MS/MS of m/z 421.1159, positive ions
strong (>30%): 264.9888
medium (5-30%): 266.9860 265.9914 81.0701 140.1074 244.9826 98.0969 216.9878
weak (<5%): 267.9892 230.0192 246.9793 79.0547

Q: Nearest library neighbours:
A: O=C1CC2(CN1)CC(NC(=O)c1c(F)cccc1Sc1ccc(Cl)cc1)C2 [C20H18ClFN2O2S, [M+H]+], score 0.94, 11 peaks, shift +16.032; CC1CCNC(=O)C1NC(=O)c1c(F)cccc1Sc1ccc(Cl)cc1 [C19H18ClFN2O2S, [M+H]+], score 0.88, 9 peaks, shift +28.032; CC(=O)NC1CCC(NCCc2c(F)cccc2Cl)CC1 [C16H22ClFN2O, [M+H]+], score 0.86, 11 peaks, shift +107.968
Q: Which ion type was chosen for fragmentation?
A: [M+H]+
Q: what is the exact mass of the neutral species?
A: 420.1075
Q: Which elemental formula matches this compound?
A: C21H22ClFN2O2S
Q: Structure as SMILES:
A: CC(=O)NC1CCC(NC(=O)c2c(F)cccc2Sc2ccc(Cl)cc2)CC1
Q: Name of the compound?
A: 2-[(4-chlorophenyl)sulfanyl]-N-(4-acetamidocyclohexyl)-6-fluorobenzamide
Q: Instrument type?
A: Bruker timsTOF Pro 2
Q: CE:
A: 40 eV
Q: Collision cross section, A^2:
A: 202.9
